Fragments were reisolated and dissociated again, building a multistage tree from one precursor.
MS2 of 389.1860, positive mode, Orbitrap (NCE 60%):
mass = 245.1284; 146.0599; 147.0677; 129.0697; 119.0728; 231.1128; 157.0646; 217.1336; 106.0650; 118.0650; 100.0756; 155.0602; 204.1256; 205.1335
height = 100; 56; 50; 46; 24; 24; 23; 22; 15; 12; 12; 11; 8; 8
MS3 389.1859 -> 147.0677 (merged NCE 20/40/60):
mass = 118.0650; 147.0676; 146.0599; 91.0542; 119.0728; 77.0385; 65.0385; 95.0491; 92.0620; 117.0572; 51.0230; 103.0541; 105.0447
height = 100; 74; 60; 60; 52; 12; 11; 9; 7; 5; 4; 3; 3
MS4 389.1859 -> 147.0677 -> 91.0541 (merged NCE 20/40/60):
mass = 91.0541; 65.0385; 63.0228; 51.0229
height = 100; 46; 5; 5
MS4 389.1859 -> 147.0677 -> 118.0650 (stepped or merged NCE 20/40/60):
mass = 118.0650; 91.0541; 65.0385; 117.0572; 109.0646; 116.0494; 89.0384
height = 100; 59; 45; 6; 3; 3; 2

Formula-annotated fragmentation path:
C24H25N2O3+ -(C15H16NO2)-> C9H9NO+ -(C2H2NO)-> C7H7+
C24H25N2O3+ -(C15H16NO2)-> C9H9NO+ -(CHO)-> C8H8N+
Question: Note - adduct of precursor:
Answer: [M+H]+
Question: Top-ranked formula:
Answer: C24H24N2O3
Question: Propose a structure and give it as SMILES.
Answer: Cc1cc(NC(=O)COc2ccc3ccccc3c2)ccc1N1CCCCC1=O
